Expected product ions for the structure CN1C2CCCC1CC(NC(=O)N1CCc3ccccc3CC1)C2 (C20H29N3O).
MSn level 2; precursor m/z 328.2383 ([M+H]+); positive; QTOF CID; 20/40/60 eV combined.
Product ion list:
large [> 30 %]: 181.1346 328.2402 | medium [5–30 %]: 131.0864 138.1287 | small [≤ 5 %]: 79.0552 81.0709 91.0553 148.1132 174.0923 297.1968
CCS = 184.3
